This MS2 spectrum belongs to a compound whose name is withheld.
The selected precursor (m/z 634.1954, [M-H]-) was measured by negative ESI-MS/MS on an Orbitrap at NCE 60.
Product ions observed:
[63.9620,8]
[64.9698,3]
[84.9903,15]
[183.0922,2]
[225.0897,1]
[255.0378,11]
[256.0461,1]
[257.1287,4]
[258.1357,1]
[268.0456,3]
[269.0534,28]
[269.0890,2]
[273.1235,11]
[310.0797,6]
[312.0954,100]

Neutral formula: C29H32F3N5O6S
Resolved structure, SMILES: Cc1cc(N2C(=O)NC(=O)C2(C)C)cc(C)c1CCS(=O)(=O)N1CCC2(CC1)N=C(c1ccc(OC(F)(F)F)cc1)NC2=O
